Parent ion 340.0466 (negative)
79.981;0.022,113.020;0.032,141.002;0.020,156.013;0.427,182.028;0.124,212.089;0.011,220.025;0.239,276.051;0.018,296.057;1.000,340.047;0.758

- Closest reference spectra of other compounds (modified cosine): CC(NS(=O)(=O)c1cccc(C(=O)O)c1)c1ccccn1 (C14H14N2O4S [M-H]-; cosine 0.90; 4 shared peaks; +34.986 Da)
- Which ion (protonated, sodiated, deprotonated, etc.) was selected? [M-H]-
- Provide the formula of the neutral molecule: C15H13F2NO4S
- Structure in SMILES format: c1(S(=O)(=O)NC(C)c2cc(F)ccc2F)cccc(C(=O)O)c1
- MS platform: Bruker timsTOF Pro 2
- Energy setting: 20 eV
- Collision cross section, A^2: 166.5
